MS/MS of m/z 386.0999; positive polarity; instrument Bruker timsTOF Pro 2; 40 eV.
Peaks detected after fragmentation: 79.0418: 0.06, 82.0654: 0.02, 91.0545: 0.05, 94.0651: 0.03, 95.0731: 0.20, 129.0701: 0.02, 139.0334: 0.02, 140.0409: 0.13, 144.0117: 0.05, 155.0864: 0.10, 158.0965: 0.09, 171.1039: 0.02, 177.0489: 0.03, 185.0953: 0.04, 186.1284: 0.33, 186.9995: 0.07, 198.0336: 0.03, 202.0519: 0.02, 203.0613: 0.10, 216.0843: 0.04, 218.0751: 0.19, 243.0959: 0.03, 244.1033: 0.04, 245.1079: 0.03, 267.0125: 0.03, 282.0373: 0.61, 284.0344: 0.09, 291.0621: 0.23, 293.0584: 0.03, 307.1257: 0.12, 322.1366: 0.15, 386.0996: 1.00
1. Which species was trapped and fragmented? [M+H]+
2. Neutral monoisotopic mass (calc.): 385.0919
3. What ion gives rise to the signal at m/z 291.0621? C14H15N2OS2+
4. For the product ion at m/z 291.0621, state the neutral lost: C5H5NO
5. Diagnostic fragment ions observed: 91.0545 = benzyl/tropylium
6. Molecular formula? C19H19N3O2S2
7. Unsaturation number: 12
8. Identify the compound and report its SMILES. CN(c1nc2c(s1)CC(c1ccccc1)CC2)S(=O)(=O)c1cccnc1
